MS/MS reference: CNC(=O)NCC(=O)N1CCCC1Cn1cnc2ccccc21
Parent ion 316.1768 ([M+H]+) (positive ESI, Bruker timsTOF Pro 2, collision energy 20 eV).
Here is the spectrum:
198.124 1.000 <C9H16N3O2+>
316.177 0.388 <C16H22N5O2+>
259.156 0.246 <C14H19N4O+>
141.103 0.147 <C7H13N2O+>
167.082 0.077 <C8H11N2O2+>
202.134 0.037 <C12H16N3+>
285.135 0.029 <C15H17N4O2+>
84.081 0.022 <C5H10N+>
Collision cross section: 167.8
